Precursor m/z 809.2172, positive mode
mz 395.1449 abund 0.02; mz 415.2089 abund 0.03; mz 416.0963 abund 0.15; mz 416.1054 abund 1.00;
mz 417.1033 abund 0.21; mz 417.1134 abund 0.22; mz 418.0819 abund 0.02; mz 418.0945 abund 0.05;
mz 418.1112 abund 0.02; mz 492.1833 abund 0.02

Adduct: [2M+Na]+
Neutral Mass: 393.1147
Formula: C21H19N3O3S
Instrument: Bruker timsTOF Pro 2
Collision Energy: 20 eV
Ccs: 281.6
